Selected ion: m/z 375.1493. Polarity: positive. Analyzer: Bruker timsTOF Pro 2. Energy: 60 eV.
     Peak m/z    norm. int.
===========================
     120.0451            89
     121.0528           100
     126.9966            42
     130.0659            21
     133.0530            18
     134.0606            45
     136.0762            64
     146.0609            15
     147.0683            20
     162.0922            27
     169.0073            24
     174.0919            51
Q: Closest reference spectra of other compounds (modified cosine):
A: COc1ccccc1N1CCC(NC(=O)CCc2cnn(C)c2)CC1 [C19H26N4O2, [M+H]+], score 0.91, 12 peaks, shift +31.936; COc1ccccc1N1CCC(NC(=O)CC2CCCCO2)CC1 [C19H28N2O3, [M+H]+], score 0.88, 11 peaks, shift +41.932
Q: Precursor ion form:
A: [M+H]+
Q: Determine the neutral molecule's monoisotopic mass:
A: 374.1413
Q: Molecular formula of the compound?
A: C18H22N4O3S
Q: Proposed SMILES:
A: COc1ccccc1N1CCC(NC(=O)c2csc(NC(C)=O)n2)CC1
Q: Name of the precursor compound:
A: 2-acetamido-N-[1-(2-methoxyphenyl)piperidin-4-yl]-1,3-thiazole-4-carboxamide
